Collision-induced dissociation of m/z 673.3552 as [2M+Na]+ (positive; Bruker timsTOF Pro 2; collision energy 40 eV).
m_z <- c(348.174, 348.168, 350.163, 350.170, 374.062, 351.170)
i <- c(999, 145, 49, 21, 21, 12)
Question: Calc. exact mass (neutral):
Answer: 325.1824
Question: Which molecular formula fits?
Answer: C16H27N3O2S
